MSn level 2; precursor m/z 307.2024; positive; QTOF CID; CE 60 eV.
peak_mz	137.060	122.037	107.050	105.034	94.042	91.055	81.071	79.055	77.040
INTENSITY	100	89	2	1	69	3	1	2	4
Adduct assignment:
[M+H]+
What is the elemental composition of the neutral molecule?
C17H26N2O3
Enter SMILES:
COc1cc(CN2CCN(C3CCOCC3)CC2)ccc1O
